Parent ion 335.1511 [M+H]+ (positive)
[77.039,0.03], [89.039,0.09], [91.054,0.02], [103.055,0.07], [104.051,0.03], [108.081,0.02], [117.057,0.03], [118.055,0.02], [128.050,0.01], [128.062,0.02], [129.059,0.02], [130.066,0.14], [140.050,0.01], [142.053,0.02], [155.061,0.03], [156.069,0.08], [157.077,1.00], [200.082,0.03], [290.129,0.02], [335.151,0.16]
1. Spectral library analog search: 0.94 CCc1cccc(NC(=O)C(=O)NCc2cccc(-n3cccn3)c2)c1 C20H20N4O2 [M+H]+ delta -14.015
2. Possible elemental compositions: C19H18N4O2 (+2.5 ppm), C18H22O6 (+6.5 ppm), C11H25F2N2O5P (-9.3 ppm); 57 CHNOPSFCl formulas within 10 ppm
3. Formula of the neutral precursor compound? C19H18N4O2
4. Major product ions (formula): 157.077 C10H9N2+, 156.069 C10H8N2+, 89.039 C7H5+
5. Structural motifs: amide; benzene ring; pyrazole
6. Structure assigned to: N-(3-methylphenyl)-N'-{[3-(1H-pyrazol-1-yl)phenyl]methyl}ethanediamide
7. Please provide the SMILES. Cc1cccc(NC(=O)C(=O)NCc2cccc(-n3cccn3)c2)c1
8. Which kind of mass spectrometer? Bruker timsTOF Pro 2
9. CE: stepped 20/40/60 eV
10. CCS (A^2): 184.2
